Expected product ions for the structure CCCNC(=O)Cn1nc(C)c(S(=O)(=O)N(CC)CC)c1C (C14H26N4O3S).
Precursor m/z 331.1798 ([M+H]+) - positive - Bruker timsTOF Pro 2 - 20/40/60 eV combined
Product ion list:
331.180, 100 [C14H27N4O3S+] | 258.092, 79 [C10H16N3O3S+] | 155.028, 25 [C6H7N2OS+] | 212.086, 21 [C9H14N3OS+] | 171.023, 16 | 109.077, 15 [C6H9N2+] | 244.112, 14 [C10H18N3O2S+] | 173.039, 12 | 127.033, 9 [C5H7N2S+] | 123.056, 8 | 86.006, 8 | 240.081, 7 [C10H14N3O2S+]
Ion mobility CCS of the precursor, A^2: 180.8
